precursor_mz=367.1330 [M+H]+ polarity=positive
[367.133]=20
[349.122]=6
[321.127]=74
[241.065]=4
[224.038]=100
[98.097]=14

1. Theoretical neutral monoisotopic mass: 366.1249
2. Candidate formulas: C17H19F5O3 (+0.8 ppm), C12H21Cl2FN8 (+1.9 ppm), C17H22N2O5S (+2.1 ppm), C13H13F3N10 (-5.3 ppm), C14H23F5O3S (-8.4 ppm); 110 CHNOPSFCl formulas within 10 ppm
3. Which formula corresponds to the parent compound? C17H22N2O5S
4. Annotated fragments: 321.127 C16H21N2O3S+, 224.038 C10H10NO3S+, 98.097 C6H12N+
5. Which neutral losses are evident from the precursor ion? CH2O2 (formic acid (or H2O + CO)) to 321.127
6. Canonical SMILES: O=C(NC1(C(=O)O)CCCCC1)c1cccc(N2CCCS2(=O)=O)c1
7. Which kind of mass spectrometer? Bruker timsTOF Pro 2
8. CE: 20 eV
9. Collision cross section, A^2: 179.1
